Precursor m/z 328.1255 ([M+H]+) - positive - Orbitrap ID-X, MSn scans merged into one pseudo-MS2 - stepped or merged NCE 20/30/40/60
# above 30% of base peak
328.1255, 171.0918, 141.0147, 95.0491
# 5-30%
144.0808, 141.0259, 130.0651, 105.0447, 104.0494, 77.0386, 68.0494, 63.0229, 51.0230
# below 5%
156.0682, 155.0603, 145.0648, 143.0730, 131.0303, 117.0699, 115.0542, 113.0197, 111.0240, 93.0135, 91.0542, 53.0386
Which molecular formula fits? C18H15F2N3O. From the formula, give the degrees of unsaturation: 12. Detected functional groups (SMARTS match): amide, benzene ring, pyrazole, aryl fluoride. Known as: 2,3-difluoro-N-[2-(1-phenyl-1H-pyrazol-4-yl)ethyl]benzamide. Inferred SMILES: O=C(NCCc1cnn(-c2ccccc2)c1)c1cccc(F)c1F.
